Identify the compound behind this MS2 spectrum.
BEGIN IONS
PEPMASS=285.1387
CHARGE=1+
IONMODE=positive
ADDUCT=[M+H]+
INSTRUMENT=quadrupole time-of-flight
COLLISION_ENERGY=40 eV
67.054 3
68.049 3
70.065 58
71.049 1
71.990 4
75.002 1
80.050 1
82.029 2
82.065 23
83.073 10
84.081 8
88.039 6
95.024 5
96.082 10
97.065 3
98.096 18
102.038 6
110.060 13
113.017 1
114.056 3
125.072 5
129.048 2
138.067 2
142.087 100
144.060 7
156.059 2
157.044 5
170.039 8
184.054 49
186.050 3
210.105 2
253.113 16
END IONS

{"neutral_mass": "284.1307", "precursor_ion": "C12H21N4O2S+", "fragments": "142.087 C7H12NO2+; 82.065 C5H8N+; 70.065 C4H8N+", "diagnostic_ions": "84.081 = tetrahydropyridinium (piperidine type)", "formula": "C12H20N4O2S", "rdbe": "5", "groups": "methoxy, aniline nitrogen, carbamate, piperidine", "smiles": "COC(=O)N1CCCC(Nc2nc(C(C)C)ns2)C1", "name": "methyl 3-{[3-(propan-2-yl)-1,2,4-thiadiazol-5-yl]amino}piperidine-1-carboxylate"}
